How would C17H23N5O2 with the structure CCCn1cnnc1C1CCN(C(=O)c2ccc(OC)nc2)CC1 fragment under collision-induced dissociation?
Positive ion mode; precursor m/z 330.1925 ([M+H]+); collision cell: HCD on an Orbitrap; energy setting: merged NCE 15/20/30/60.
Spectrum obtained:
68.0491,28 | 80.0491,51 | 95.0124,128 | 108.0440,113 | 136.0390,903 | 193.1446,42 | 221.1397,43 | 330.1922,999
